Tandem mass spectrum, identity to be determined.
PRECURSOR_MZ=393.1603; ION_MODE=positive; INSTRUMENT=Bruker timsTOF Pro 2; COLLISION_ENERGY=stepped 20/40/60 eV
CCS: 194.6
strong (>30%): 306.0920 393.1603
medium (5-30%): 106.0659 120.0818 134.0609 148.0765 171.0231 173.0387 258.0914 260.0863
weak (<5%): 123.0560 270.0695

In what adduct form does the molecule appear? [M+H]+. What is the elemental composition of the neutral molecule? C18H24N4O4S. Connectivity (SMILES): Cc1nn(CC(=O)N(C)c2ccccc2)c(C)c1S(=O)(=O)N1CCOCC1.
